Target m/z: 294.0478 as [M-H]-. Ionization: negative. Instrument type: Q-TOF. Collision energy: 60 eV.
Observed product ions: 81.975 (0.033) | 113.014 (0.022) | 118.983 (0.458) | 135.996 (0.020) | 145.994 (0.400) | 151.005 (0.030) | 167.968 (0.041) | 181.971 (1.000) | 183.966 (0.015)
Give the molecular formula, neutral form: C13H14ClN3OS. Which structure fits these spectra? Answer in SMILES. O=C1CCCC(CNc2nc3cc(Cl)ccc3s2)N1.
